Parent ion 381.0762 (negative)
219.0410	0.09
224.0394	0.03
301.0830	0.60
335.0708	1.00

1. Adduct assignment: [M+HCOO]-
2. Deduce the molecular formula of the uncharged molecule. C15H16N2O5S
3. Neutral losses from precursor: CH2O2 (formic acid from the adduct) to 335.0708
4. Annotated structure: O=C1C(C)SC(C)C(=O)N1CC(=O)Nc1ccc2c(c1)OCO2
5. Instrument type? Orbitrap ID-X
6. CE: NCE 20%
